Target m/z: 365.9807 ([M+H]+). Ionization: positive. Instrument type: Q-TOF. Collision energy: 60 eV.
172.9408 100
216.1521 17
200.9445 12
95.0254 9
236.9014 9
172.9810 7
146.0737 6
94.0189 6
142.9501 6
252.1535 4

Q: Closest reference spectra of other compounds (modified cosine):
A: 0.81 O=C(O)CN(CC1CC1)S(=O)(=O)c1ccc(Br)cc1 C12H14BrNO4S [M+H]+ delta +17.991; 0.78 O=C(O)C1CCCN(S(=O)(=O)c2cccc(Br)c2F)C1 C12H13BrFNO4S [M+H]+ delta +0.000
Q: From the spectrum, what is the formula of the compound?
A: C12H13BrFNO4S
Q: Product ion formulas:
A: 236.9014 C6H3BrFO2S+, 172.9408 C6H3BrF+
Q: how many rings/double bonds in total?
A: 6
Q: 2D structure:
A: O=C(O)C1CCCN(S(=O)(=O)c2ccc(Br)c(F)c2)C1
